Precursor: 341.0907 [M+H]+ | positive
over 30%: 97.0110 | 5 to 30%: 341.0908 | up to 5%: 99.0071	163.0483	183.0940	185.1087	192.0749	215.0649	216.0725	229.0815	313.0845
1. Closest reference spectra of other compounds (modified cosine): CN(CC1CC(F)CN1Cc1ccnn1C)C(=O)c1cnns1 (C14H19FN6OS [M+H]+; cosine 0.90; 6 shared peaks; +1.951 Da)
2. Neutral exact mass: 340.0828
3. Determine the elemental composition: C14H17FN4OS2
4. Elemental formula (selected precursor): C14H18FN4OS2+
5. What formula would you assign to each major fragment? 97.0110 C5H5S+
6. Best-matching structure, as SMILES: CN(CC1CC(F)CN1Cc1cccs1)C(=O)c1cnns1
7. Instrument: Bruker timsTOF Pro 2
8. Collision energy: stepped 20/40/60 eV
9. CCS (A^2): 172.5
